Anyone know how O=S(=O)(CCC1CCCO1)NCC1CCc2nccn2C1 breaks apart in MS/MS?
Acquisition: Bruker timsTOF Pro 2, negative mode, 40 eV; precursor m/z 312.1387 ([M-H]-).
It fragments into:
63.9633;60 O2S-
64.9714;90 HO2S-
91.9822;31 CH2NO2S-
121.0773;58 C7H9N2-
169.0454;10
196.0536;37 C8H10N3OS-
214.0655;100 C8H12N3O2S-
